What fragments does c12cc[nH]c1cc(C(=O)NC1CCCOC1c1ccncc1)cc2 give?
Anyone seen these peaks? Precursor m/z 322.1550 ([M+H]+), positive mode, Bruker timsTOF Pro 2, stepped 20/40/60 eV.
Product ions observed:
[106.066, 9]
[118.066, 2]
[134.061, 75]
[162.093, 100]
Collision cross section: 179.7
